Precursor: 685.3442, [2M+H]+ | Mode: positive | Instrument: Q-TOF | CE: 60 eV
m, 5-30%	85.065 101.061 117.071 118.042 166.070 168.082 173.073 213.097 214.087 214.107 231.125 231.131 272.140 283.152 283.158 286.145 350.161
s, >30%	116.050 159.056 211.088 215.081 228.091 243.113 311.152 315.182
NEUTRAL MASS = 342.1692
FORMULA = C18H22N4O3
SMILES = COC1(c2noc(-c3ccc(CN4CCNC(=O)C4)cc3)n2)CCC1
